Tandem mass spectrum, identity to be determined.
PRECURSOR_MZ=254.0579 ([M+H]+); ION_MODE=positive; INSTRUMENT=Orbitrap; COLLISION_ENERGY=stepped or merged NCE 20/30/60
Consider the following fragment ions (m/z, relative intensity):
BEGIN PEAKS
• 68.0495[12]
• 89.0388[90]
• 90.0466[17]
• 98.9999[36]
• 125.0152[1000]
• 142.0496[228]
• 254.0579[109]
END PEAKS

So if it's [M+H]+, the molecule itself is 254.0579 - 1.0073 = 253.0506 Da.
Mass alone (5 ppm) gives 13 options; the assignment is C12H12ClNO3, error +0.2 ppm, RDBE 7.
With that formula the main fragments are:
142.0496 C6H8NO3+, loss of C6H5Cl
125.0152 C7H6Cl+, loss of C5H7NO3; chlorobenzyl
89.0388 C7H5+, loss of C5H8ClNO3
Final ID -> O=C(O)C1CC(=O)N(Cc2ccc(Cl)cc2)C1 | C12H12ClNO3
